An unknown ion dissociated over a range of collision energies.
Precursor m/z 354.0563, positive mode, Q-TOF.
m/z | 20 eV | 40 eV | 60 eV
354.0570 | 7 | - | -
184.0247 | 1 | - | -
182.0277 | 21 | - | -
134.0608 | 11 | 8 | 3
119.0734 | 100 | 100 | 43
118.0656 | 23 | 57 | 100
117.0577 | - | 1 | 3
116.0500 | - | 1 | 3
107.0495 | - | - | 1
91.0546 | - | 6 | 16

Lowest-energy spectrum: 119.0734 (C8H9N+) on top. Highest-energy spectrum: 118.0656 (C8H8N+) on top.
adduct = [M+H]+
fragments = 182.0277 C8H8NO2S+; 119.0734 C8H9N+; 118.0656 C8H8N+; 91.0546 C7H7+
formula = C16H16ClNO4S
name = 1-(4-chloro-2,5-dimethoxybenzenesulfonyl)-2,3-dihydro-1H-indole
smiles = c1ccc2c(c1)CCN2S(=O)(=O)c1cc(OC)c(Cl)cc1OC
